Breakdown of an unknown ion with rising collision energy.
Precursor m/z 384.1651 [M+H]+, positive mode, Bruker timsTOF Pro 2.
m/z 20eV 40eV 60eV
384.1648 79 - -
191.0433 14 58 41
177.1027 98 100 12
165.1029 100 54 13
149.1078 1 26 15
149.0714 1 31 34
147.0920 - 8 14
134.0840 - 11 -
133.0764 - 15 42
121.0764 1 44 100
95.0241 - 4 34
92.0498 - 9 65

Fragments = 191.0433 C7H6F3N2O+, 177.1027 C10H13N2O+, 149.1078 C9H13N2+, 149.0714 C8H9N2O+, 147.0920 C9H11N2+, 133.0764 C8H9N2+, 121.0764 C7H9N2+, 95.0241 C4H3N2O+
Formula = C17H20F3N5O2
Smiles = O=C(NCc1cccnc1N1CCOCC1)c1cnn(CCC(F)(F)F)c1
